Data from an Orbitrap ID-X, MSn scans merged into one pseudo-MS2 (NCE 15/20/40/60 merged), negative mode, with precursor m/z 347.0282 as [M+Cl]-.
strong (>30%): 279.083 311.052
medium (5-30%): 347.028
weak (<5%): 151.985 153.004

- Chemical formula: C12H17BrN4O
- Losses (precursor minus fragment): ClH (hydrogen chloride) to 311.052
- What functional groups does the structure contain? amide, primary amine, pyrazole, aryl bromide
- What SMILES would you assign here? C12CC(C(=O)NCc3[nH]ncc3Br)CC1CC2N
- Exam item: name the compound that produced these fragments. rac-(1R,5R,6S)-6-amino-N-[(4-bromo-1H-pyrazol-5-yl)methyl]bicyclo[3.2.0]heptane-3-carboxamide
